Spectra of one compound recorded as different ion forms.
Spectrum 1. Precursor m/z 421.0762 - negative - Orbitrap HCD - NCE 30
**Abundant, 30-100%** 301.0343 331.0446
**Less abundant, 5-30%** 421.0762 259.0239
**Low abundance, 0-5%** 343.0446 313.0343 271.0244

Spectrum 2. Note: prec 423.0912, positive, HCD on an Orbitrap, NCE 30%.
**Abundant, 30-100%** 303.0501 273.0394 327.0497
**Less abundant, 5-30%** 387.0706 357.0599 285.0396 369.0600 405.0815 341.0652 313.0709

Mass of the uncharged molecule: 422.0835 from 421.0762 as [M-H]-; 422.0839 from 423.0912 as [M+H]+.
Elemental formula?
C19H18O11
Annotated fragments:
from the [M-H]- precursor, 343.0446 C17H11O8-, 331.0446 C16H11O8-, 313.0343 C16H9O7-, 301.0343 C15H9O7-, 259.0239 C13H7O6-
Compound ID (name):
Isomangiferin
Please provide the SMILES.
O=c1c2cc(O)c(O)cc2oc2c(C3OC(CO)C(O)C(O)C3O)c(O)cc(O)c12
Has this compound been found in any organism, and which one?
Iris domestica, Mangifera indica and 52 more
